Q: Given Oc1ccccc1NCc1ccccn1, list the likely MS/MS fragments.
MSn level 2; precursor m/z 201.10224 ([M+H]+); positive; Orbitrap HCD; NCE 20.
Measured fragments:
{201.10214, 100} [C12H13N2O+]
{184.07575, 3} [C12H10NO+]
{110.05973, 7} [C6H8NO+]
{109.05187, 39} [C6H7NO+]
{94.06473, 8} [C6H8N+]
{93.05692, 52} [C6H7N+]
